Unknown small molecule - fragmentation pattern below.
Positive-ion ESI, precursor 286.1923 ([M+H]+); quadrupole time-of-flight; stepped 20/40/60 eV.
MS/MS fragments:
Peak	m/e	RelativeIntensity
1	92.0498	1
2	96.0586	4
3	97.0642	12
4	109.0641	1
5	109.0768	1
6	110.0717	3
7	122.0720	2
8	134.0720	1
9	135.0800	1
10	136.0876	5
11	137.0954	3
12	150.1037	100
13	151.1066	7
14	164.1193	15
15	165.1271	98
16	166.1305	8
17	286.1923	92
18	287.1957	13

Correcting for [M+H]+, the parent compound comes out at 286.1923 - 1.0073 = 285.1850 Da.
Candidates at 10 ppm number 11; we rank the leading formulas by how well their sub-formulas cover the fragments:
C14H24FN3O2 -0.8 ppm, 90%
C15H28NO2P -2.6 ppm, 90%
C17H23N3O +3.2 ppm, 90%
Tied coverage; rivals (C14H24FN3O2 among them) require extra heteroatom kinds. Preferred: C17H23N3O, +3.2 ppm, RDBE 8.
Formulas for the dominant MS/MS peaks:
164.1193 C9H14N3+, loss of C8H10O
150.1037 C8H12N3+, loss of C9H12O
136.0876 C7H10N3+, loss of C10H14O
Bond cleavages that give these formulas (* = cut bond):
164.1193 *Cc1nnc2n1CC(C)(C)CC2
150.1037 *c1nnc2n1CC(C)(C)CC2
The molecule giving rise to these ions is Cc1ccc(C)c(OCc2nnc3n2CC(C)(C)CC3)c1 (C17H23N3O).
